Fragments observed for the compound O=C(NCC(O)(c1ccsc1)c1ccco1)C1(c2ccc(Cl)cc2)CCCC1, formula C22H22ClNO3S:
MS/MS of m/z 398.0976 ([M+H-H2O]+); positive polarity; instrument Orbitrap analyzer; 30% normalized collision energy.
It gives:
179.0619: 100
192.0475: 12
125.0149: 7
67.0538: 2
